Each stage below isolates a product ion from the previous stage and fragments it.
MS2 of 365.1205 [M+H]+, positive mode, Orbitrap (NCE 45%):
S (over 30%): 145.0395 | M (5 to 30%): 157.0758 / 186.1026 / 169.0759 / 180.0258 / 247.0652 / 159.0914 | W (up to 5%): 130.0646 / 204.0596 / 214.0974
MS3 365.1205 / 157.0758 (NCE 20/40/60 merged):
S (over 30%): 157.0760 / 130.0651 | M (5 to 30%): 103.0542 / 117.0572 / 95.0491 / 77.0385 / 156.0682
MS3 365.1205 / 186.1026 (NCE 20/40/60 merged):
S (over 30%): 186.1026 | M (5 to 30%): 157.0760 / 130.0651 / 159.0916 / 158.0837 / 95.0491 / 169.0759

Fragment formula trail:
C20H15F2N4O+, minus C10H6F2N2O gives C10H9N2+
C20H15F2N4O+, minus C9H3F2NO gives C11H12N3+
Formula	C20H14F2N4O
Smiles	C(=O)(c1cc2c(F)ccc(F)c2[nH]1)N1Cc2cnn(-c3ccccc3)c2C1
